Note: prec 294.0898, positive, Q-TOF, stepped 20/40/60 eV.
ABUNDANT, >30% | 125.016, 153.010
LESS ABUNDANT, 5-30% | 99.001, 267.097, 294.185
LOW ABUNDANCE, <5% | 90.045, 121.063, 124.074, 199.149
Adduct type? [M+H-NH3]+
What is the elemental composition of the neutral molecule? C15H19ClN2O3
Write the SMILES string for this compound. COCC1(C(N)=O)CCCN1C(=O)c1cc(Cl)ccc1C
Name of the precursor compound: 1-(5-chloro-2-methylbenzoyl)-2-(methoxymethyl)pyrrolidine-2-carboxamide
